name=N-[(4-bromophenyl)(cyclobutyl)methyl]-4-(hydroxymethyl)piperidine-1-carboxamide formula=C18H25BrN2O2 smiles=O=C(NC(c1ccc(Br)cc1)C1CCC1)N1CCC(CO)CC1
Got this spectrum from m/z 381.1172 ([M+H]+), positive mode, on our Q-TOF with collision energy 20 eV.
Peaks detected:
116.107 999 C6H14NO+
381.117 532 C18H26BrN2O2+
159.114 258 C7H15N2O2+
223.012 194 C11H12Br+
142.087 138 C7H12NO2+
168.965 94 C7H6Br+
144.094 39 C11H12+
98.097 25 C6H12N+
